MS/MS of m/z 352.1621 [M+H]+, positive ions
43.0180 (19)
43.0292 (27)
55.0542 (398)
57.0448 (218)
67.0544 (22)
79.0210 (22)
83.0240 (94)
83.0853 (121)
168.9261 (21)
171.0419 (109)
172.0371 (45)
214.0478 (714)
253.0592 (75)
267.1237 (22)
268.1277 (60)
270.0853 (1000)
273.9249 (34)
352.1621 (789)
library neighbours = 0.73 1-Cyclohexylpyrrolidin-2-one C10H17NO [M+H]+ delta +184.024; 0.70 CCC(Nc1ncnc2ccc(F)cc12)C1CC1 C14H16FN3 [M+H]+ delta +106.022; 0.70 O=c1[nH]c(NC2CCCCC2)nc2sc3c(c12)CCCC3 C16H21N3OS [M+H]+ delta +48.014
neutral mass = 351.1558
formula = C18H20F3N3O
fragments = 270.0853 C12H11F3N3O+; 253.0592 C12H8F3N2O+; 83.0853 C6H11+; 55.0542 C4H7+
smiles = c1cc(-c2cc(OC)nc(NC3CCCCC3)n2)ccc1C(F)(F)F
instrument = Orbitrap ID-X
collision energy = merged NCE 20/45/60
